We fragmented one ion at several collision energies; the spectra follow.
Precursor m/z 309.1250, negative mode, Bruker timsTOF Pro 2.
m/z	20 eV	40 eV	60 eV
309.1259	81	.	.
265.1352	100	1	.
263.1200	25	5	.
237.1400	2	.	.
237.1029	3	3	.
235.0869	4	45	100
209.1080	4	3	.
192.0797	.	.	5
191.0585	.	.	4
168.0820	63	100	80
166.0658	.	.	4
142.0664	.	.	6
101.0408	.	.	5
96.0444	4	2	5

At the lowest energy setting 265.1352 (C17H17N2O-) is the base peak; at the highest, 235.0869 (C15H11N2O-) is.
Adduct	[M-H]-
Fragments	265.1352 C17H17N2O-; 263.1200 C17H15N2O-; 235.0869 C15H11N2O-; 168.0820 C12H10N-
Formula	C18H18N2O3
Name	1-(2-methyl-6-phenylpyridine-3-carbonyl)pyrrolidine-2-carboxylic acid
Smiles	Cc1nc(-c2ccccc2)ccc1C(=O)N1CCCC1C(=O)O
